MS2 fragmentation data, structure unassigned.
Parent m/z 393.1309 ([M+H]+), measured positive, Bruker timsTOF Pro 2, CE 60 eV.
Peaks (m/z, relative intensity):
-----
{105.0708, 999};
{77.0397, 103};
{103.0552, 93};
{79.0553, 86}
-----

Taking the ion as [M+H]+, the neutral mass is 393.1309 - 1.0073 = 392.1236 Da.
Mass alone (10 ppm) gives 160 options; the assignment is C19H24N2O3S2, error +2.0 ppm, RDBE 9.
Fragment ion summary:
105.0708 C8H9+, loss of C11H16N2O3S2
103.0552 C8H7+, loss of C11H18N2O3S2
79.0553 C6H7+, loss of C13H18N2O3S2
77.0397 C6H5+, loss of C13H20N2O3S2; phenyl
Structure: Cc1ccccc1CN(C)C(=O)c1sccc1S(=O)(=O)N1CCCCC1 (C19H24N2O3S2).
